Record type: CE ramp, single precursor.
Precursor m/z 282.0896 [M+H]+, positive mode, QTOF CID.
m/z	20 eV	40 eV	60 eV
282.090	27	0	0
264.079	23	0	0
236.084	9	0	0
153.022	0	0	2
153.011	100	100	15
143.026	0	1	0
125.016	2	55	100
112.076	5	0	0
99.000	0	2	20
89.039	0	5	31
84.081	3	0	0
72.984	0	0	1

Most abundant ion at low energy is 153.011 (C8H6ClO+); at high energy it is 125.016 (C7H6Cl+).
Which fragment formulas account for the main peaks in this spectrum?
264.079 C14H15ClNO2+; 153.011 C8H6ClO+; 125.016 C7H6Cl+; 89.039 C7H5+
Formula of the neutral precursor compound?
C14H16ClNO3
Report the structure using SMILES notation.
c1(Cl)cc(C(=O)N2CCCC(C(=O)O)C2)ccc1C
